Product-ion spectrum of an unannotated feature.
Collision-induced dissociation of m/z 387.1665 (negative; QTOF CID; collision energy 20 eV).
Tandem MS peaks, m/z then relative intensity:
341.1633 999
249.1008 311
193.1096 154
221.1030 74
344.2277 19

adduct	[M+HCOO]-
neutral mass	342.1692
precursor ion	C19H23N4O5-
fragments	341.1633 C18H21N4O3-; 249.1008 C11H13N4O3-; 221.1030 C10H13N4O2-; 193.1096 C9H13N4O-
neutral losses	CH2O2 (formic acid from the adduct) to 341.1633
formula	C18H22N4O3
rdbe	10
groups	amide, benzene ring, pyrrolidine, pyrazole
smiles	Cn1cc(C2CN(C(=O)COCc3ccccc3)CC2C(N)=O)cn1
